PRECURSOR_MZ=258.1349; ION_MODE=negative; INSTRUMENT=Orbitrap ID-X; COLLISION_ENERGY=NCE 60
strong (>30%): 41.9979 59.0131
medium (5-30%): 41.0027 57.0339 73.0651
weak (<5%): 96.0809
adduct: [M-H]-
neutral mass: 259.1420
fragments: 41.9979 CNO-, 41.0027 C2HO-
diagnostic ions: 41.9979 = cyanate
formula: C12H21NO5
rdbe: 3
groups: carboxylic acid, alcohol, carbamate, piperidine
smiles: CC(C)(C)OC(=O)N1CCC(O)(CC(=O)O)CC1
